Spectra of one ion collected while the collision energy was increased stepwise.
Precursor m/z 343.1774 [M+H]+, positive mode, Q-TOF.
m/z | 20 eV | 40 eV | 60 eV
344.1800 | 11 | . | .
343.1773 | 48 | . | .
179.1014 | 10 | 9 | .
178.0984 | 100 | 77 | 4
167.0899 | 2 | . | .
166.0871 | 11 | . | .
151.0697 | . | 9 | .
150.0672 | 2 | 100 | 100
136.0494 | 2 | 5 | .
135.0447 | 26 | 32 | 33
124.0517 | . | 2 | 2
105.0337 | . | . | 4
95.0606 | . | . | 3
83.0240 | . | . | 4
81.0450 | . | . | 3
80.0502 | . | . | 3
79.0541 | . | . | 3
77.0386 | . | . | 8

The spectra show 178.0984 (C9H12N3O+) as the strongest signal at low energy, with 150.0672 (C7H8N3O+) taking its place at high energy.
Fragments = 178.0984 C9H12N3O+; 166.0871 C9H12NO2+; 150.0672 C7H8N3O+; 135.0447 C8H7O2+
Formula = C18H22N4O3
Smiles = CN(Cc1ccc2c(c1)OCO2)C(=O)Nc1cc(C2CCC2)nn1C
